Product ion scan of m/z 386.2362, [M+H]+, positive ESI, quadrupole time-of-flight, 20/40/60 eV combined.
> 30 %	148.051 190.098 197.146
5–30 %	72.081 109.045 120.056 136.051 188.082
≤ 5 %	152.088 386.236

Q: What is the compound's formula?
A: C21H28FN5O
Q: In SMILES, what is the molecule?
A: CN(C)CCN(Cc1ccc(F)cc1)C(=O)Nc1cccnc1N1CCCC1
